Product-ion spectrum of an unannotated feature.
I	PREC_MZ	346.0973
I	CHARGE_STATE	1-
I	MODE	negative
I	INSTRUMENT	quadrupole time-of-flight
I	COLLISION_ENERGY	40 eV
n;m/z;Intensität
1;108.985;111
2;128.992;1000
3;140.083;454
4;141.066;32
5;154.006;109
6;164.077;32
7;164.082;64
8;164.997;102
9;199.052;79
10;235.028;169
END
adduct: [M+HCOO]-
formula: C13H17ClFN3O2
smiles: CC(NC(=O)NCc1ccc(Cl)cc1F)C(=O)N(C)C
